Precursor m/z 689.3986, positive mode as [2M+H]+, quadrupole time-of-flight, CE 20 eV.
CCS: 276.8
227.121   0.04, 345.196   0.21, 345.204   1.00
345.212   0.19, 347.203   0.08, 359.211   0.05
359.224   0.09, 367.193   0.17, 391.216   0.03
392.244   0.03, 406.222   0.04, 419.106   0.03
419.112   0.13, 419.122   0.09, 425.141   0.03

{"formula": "C17H24N6O2", "fragments": "345.204 C17H25N6O2+"}
